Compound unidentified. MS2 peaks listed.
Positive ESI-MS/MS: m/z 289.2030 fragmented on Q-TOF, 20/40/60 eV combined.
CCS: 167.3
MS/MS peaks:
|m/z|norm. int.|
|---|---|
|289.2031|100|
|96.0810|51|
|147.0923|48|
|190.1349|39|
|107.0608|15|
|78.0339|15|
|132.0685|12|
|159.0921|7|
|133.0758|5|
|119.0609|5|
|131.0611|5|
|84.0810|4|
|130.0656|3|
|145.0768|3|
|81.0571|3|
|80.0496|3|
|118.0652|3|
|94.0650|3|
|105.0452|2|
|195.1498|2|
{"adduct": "[M+H]+", "formula": "C16H24N4O", "smiles": "CN(C(=O)CN1CCC(CNc2ccccn2)C1)C1CC1", "name": "N-cyclopropyl-N-methyl-2-(3-{[(pyridin-2-yl)amino]methyl}pyrrolidin-1-yl)acetamide"}
